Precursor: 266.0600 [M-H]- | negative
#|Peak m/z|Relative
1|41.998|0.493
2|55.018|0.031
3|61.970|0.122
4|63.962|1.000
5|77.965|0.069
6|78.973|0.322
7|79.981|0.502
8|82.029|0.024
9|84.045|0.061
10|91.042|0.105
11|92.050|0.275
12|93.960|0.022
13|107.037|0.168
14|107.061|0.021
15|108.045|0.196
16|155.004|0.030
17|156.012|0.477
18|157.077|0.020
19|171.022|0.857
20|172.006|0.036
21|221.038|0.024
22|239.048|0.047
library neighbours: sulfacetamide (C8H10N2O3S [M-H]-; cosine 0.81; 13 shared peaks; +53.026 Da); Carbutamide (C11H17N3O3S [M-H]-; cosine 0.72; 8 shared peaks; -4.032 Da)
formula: C11H13N3O3S
fragments: 171.022 C6H7N2O2S-; 156.012 C6H6NO2S-; 92.050 C6H6N-; 91.042 C6H5N-; 79.981 H2NO2S-; 78.973 HNO2S-; 63.962 O2S-; 61.970 NOS-
name: sulfisoxazole
smiles: Cc1noc(NS(=O)(=O)c2ccc(N)cc2)c1C
instrument: Orbitrap ID-X
collision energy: NCE 60
